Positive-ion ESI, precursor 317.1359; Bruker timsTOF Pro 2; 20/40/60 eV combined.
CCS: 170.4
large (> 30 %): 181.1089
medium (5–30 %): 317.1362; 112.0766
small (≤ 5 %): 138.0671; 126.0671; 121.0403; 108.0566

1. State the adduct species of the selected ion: [M+H]+
2. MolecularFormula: C14H16N6O3
3. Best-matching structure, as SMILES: c1ncn(CC2CN(Cc3nc(-c4ccoc4)no3)CCO2)n1
